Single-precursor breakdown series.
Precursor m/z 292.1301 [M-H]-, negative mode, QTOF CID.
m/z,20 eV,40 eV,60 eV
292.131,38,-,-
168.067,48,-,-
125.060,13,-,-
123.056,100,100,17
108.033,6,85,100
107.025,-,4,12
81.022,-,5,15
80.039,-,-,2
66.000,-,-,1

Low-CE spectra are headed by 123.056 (C6H7N2O-); high-CE spectra are headed by 108.033 (C5H4N2O-).
1. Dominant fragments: 168.067 C8H10NO3-, 125.060 C7H9O2-, 123.056 C6H7N2O-, 108.033 C5H4N2O-, 107.025 C5H3N2O-, 81.022 C4H3NO-
2. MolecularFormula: C14H19N3O4
3. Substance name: 4-{[(2-methoxypyridin-4-yl)carbamoyl]amino}cyclohexane-1-carboxylic acid
4. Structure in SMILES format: O=C(Nc1ccnc(OC)c1)NC1CCC(C(=O)O)CC1
